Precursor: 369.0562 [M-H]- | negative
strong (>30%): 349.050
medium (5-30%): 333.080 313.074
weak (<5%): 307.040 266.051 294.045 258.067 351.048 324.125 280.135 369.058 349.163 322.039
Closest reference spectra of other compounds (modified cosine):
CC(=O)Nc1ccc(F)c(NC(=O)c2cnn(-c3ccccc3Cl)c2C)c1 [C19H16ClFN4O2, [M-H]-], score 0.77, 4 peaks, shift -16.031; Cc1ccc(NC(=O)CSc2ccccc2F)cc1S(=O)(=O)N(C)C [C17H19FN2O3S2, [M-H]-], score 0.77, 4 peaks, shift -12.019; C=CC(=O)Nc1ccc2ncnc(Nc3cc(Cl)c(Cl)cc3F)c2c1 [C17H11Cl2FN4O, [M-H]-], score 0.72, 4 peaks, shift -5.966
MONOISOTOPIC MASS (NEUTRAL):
370.0633
Formulas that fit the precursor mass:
C18H12ClFN4O2 (+0.5 ppm), C19H16ClN2O2P (-0.9 ppm), C14H10F4N6S (+3.0 ppm), C8H15F5N6OS2 (-9.2 ppm); 169 CHNOPSFCl formulas within 10 ppm
Elemental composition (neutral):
C18H12ClFN4O2
Formula, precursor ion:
C18H11ClFN4O2-
Major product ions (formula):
349.050 C18H10ClN4O2-, 333.080 C18H10FN4O2-, 313.074 C18H9N4O2-
Propose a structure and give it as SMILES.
Cc1onc(-c2c(F)cccc2Cl)c1C(=O)Nc1nc2ccccc2[nH]1
Name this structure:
N-(1H-1,3-benzodiazol-2-yl)-3-(2-chloro-6-fluorophenyl)-5-methyl-1,2-oxazole-4-carboxamide
Instrument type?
Bruker timsTOF Pro 2
Energy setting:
20 eV
CCS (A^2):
184.9
